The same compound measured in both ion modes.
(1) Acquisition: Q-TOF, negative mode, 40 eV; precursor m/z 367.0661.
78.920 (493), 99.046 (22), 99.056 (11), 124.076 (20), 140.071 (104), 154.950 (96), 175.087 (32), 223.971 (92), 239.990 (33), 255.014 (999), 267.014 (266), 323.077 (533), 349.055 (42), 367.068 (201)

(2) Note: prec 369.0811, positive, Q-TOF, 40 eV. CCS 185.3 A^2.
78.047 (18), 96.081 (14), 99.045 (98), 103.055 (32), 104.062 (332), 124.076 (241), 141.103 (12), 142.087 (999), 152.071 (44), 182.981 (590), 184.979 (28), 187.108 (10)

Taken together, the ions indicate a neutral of 368.0734 from 367.0661 as [M-H]-, 368.0738 from 369.0811 as [M+H]+.
1. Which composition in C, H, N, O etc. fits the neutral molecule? C16H21BrN2O3
2. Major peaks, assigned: from the [M+H]+ precursor, 182.981 C8H8Br+, 142.087 C7H12NO2+, 124.076 C7H10NO+, 104.062 C8H8+, 99.045 C5H7O2+
3. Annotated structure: CC(NC(=O)CN1CCCC(C(=O)O)C1)c1ccc(Br)cc1
4. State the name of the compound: 1-({[1-(4-bromophenyl)ethyl]carbamoyl}methyl)piperidine-3-carboxylic acid
